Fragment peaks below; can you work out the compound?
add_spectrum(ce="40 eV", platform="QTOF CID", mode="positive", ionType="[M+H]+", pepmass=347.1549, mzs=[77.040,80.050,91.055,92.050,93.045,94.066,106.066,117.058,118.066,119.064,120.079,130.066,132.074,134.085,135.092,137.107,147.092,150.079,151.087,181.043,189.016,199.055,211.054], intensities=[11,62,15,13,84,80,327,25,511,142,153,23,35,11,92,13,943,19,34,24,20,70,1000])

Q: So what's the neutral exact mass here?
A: 346.1463
Q: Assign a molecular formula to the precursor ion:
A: C17H23N4O2S+
Q: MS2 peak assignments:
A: 147.092 C9H11N2+, 135.092 C8H11N2+, 120.079 C8H10N+, 118.066 C8H8N+, 106.066 C7H8N+
Q: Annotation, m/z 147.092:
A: C9H11N2+
Q: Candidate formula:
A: C17H22N4O2S
Q: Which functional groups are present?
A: sulfonamide; pyridine; pyrrolidine; pyrazole
Q: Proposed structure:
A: Cn1nc2c(c1S(=O)(=O)N1CCC(c3ccccn3)C1)CCCC2
